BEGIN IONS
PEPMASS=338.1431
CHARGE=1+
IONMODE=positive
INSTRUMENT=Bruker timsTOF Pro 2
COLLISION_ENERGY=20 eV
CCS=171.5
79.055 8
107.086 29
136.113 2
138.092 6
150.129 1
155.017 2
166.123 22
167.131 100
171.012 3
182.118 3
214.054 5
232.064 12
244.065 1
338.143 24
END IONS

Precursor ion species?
[M+H]+
What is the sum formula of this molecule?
C17H23NO4S
Canonical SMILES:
COc1ccccc1S(=O)(=O)N1CCOC2(CC3CCC2C3)C1
Substance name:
4'-(2-methoxybenzenesulfonyl)spiro[bicyclo[2.2.1]heptane-2,2'-morpholine]
